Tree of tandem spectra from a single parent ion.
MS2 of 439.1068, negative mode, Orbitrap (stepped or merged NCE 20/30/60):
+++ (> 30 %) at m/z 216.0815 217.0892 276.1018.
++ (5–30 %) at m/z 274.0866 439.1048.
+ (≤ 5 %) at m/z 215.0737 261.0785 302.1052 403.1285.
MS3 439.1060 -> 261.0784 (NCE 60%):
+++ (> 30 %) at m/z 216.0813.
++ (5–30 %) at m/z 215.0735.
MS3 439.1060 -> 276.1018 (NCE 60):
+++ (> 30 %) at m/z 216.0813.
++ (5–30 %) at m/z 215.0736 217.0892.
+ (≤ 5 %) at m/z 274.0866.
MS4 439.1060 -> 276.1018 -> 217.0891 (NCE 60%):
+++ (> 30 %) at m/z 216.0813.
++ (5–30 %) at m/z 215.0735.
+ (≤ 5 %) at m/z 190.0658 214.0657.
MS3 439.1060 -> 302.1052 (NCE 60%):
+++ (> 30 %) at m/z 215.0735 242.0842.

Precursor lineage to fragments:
C23H20ClN2O5- -(C9H7ClN2)-> C14H13O5-
What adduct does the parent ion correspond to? [M-H]-
What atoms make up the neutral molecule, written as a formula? C23H21ClN2O5
Structure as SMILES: COC(=O)c1ccc(C2c3[nH]c4ccccc4c3CC(C(=O)OC)N2C(=O)CCl)cc1
Common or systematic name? RSL3
